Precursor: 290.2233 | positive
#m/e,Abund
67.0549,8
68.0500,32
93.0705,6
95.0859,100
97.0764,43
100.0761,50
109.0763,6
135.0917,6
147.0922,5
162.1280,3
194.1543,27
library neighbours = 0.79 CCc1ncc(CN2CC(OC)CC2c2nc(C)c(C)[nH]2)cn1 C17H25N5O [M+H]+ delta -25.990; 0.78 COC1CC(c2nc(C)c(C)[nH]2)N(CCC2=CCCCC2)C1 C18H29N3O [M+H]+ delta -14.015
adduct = [M+H]+
neutral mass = 289.2154
candidate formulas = C17H27N3O (+2.1 ppm), C15H32NO2P (-3.6 ppm), C16H32ClNO (-4.2 ppm); 6 CHNOPSFCl formulas within 10 ppm
formula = C17H27N3O
precursor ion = C17H28N3O+
name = 2-[(2S,4R)-1-[(cyclohex-1-en-1-yl)methyl]-4-methoxypyrrolidin-2-yl]-4,5-dimethyl-1H-imidazole
smiles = COC1CC(c2nc(C)c(C)[nH]2)N(CC2=CCCCC2)C1
instrument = Bruker timsTOF Pro 2
collision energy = 40 eV
ccs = 168.4
